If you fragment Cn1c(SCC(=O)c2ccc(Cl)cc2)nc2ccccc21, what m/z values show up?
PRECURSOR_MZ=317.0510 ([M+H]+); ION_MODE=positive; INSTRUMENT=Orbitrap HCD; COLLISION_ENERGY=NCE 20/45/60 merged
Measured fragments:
MZ: 118.052 119.060 125.015 130.052 131.060 132.068 133.076 138.994 163.032 164.040 165.048 317.051
rel_int: 0.04 0.07 0.20 0.02 0.17 0.04 0.03 0.03 0.06 1.00 0.02 0.93
